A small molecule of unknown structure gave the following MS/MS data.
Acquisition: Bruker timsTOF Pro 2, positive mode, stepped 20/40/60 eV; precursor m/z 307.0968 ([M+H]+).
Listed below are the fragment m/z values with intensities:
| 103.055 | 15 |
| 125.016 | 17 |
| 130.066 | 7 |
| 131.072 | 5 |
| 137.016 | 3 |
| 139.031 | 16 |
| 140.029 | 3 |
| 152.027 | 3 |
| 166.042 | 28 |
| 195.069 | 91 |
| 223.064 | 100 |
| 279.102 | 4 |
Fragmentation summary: 223.064 C11H12ClN2O+, 195.069 C10H12ClN2+, 166.042 C9H9ClN+, 130.066 C9H8N+, 125.016 C7H6Cl+
Peak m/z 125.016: C7H6Cl+
Telltale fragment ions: 125.016 = chlorobenzyl
Give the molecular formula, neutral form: C14H15ClN4O2
Annotated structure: Cc1noc(CN2CCNC(=O)C2c2ccccc2Cl)n1
